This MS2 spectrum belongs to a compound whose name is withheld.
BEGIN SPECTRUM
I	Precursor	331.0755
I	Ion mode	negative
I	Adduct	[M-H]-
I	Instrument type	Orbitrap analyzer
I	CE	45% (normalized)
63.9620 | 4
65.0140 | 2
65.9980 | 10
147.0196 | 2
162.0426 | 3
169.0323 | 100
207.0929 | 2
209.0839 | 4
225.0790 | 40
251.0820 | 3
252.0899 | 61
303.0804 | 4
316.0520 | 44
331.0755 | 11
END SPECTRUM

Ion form [M-H]-; neutral M computed as 331.0755 + 1.0073 = 332.0828.
Even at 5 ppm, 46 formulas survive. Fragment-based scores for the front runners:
C16H16N2O4S -0.9 ppm, 100%
C11H17ClN6O2S +1.7 ppm, 98%
C8H18ClFN6O3S -1.8 ppm, 99%
C9H16N8O2S2 -3.0 ppm, 83%
C9H13FN8O3S +3.7 ppm, 83%
Tied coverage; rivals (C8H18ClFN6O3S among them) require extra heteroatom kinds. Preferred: C16H16N2O4S, -0.9 ppm, RDBE 10.
Sub-formulas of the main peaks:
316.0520 C15H12N2O4S-, loss of a methyl radical (CH3)
303.0804 C15H15N2O3S-, loss of carbon monoxide (CO)
169.0323 C8H9O2S-, loss of C8H6N2O2
63.9620 O2S-, loss of C16H15N2O2
Candidate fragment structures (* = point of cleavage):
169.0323 *S(=O)(=O)c1ccc(CC)cc1
Identified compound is 4-ETHYL-N-(3-METHYL-2-OXO-2,3-DIHYDRO-1,3-BENZOXAZOL-6-YL)BENZENE-1-SULFONAMIDE; C16H16N2O4S; CCc1ccc(S(=O)(=O)Nc2ccc3c(c2)oc(=O)n3C)cc1
